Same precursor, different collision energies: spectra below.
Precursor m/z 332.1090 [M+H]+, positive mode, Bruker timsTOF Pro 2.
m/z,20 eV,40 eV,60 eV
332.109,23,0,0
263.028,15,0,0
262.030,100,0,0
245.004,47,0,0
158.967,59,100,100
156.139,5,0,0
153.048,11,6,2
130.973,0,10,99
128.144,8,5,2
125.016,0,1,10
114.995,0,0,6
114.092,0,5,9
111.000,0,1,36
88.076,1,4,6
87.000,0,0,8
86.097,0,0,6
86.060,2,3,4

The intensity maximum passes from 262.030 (C10H13ClNO3S+) at low energy to 158.967 (C6H4ClOS+) at high energy.
{"fragments": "262.030 C10H13ClNO3S+, 245.004 C10H10ClO3S+, 158.967 C6H4ClOS+, 130.973 C5H4ClS+, 111.000 C6H4Cl+", "formula": "C15H22ClNO3S", "smiles": "CC(C)C(C)NC(=O)C(C)(C)S(=O)(=O)c1ccc(Cl)cc1"}
